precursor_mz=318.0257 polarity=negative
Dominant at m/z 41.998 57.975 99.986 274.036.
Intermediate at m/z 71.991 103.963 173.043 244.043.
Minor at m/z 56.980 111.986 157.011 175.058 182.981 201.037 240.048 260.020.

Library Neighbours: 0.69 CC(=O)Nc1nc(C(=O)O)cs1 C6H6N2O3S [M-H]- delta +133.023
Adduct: [M-H]-
Formula: C15H13NO3S2
Class: Carboxylic acids and derivatives / Amino acids, peptides, and analogues
Smiles: CC(=Cc1ccccc1)C=C1SC(=S)N(CC(=O)O)C1=O
Name: Epalrestate
Instrument: Orbitrap ID-X, MSn scans merged into one pseudo-MS2
Collision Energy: NCE 15/20/40/60 merged
